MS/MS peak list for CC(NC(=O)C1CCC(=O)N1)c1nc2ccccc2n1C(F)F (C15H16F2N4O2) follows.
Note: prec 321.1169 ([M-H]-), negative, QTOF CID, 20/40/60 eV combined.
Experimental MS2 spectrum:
strong (>30%): 271.1197
medium (5-30%): 109.0402 117.0454 127.0508 143.0614 160.0875 170.0723 321.1162
Ion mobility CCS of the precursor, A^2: 194.0
